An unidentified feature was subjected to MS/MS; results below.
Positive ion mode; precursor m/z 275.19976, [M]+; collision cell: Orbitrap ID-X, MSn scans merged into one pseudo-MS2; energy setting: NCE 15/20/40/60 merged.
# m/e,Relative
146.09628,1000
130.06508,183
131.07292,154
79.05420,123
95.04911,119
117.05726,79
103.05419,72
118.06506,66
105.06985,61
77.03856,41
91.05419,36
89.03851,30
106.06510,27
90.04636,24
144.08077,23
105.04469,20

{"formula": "C16H25N3O", "groups": "aniline nitrogen; urea; benzene ring", "smiles": "C1CN(C(C)CNC(=O)NC(C)CC)c2ccccc21"}
